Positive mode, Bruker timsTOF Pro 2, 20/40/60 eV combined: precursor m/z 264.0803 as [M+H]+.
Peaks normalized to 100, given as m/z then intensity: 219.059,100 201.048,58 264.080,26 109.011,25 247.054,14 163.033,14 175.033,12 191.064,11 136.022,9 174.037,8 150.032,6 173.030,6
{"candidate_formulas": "C12H13N3O2S (+0.7 ppm), C11H15ClFNO3 (+2.2 ppm), C13H14NO3P (+7.2 ppm); 30 CHNOPSFCl formulas within 10 ppm", "formula": "C12H13N3O2S", "fragments": "247.054 C12H11N2O2S+; 219.059 C11H11N2OS+; 201.048 C11H9N2S+", "rdbe": "8", "groups": "amide; alcohol; benzene ring; pyrrolidine; thiazole", "smiles": "C1(C(N)=O)CC(O)CN1c1nc2ccccc2s1"}
